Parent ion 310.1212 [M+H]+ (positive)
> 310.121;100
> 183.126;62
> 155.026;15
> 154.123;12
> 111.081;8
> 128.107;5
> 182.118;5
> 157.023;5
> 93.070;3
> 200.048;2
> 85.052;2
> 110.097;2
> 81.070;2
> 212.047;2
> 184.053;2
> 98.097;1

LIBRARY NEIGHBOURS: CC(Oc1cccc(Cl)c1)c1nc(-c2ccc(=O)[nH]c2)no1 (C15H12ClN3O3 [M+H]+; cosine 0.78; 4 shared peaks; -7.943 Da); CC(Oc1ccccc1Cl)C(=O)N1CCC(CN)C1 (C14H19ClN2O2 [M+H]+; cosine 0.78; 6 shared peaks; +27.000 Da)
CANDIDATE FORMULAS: C16H20ClNO3 (+2.4 ppm), C14H19N3O3S (-2.6 ppm), C14H16F5NO (-4.1 ppm), C17H15N3O3 (+8.4 ppm); 38 CHNOPSFCl formulas within 10 ppm
FORMULA: C16H20ClNO3
PRECURSOR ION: C16H21ClNO3+
NAME: 2-(3-chlorophenoxy)-1-{7-oxa-2-azaspiro[3.5]nonan-2-yl}propan-1-one
SMILES: CC(Oc1cccc(Cl)c1)C(=O)N1CC2(CCOCC2)C1
INSTRUMENT: Bruker timsTOF Pro 2
COLLISION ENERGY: 20 eV
CCS: 175.5
